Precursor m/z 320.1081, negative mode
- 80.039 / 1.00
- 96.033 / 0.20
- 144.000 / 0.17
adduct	[M-H]-
candidate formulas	C15H19N3O3S (+2.1 ppm), C10H20ClN7OS (+4.7 ppm), C11H19N3O8 (-5.7 ppm), C9H19ClF3N5O2 (-8.0 ppm); 52 CHNOPSFCl formulas within 10 ppm
formula	C15H19N3O3S
fragments	144.000 C4H4N2O2S-; 80.039 C4H4N2-
smiles	COc1ccccc1C1CCN(S(=O)(=O)c2cn[nH]c2C)C1
instrument	Bruker timsTOF Pro 2
collision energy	60 eV
ccs	171.4
